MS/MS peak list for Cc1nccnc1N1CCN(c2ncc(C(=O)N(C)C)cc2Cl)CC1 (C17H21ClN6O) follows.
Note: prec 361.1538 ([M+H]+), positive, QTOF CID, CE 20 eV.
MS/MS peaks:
Product m/z,Int.
361.155,46.4
316.096,100.0
226.074,11.0
136.086,6.6
